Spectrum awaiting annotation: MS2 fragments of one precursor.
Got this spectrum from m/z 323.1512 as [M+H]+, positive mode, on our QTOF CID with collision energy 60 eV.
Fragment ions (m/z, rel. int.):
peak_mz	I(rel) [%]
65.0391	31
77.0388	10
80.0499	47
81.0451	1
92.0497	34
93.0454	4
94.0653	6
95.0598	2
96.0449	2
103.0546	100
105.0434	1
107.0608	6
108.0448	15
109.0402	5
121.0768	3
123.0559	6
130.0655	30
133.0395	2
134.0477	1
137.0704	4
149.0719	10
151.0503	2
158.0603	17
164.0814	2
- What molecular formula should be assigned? C18H18N4O2
- Structure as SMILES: Cc1ccc2cc(C(=O)N3CCc4c(ncn(C)c4=O)C3)[nH]c2c1
- Assigned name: 3-methyl-7-(6-methyl-1H-indole-2-carbonyl)-3H,4H,5H,6H,7H,8H-pyrido[3,4-d]pyrimidin-4-one
